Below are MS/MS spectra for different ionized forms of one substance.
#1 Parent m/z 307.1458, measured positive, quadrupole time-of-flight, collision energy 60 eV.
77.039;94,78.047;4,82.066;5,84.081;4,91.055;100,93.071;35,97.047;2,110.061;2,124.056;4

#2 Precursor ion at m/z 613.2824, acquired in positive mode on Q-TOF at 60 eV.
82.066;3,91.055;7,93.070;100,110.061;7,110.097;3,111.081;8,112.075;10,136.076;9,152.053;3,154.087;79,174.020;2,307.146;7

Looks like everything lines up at 306.1385 from 307.1458 as [M+H]+, 306.1376 from 613.2824 as [2M+H]+ neutral.
- Candidate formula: C16H19FN2O3
- Annotate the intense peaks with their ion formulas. from the [2M+H]+ precursor, 154.087 C8H12NO2+; 136.076 C8H10NO+; 112.075 C6H10NO+; 111.081 C7H11O+; 93.070 C7H9+
- 2D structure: Cc1cccc(NC(=O)C(=O)N2C3CCC2CC(O)C3)c1F
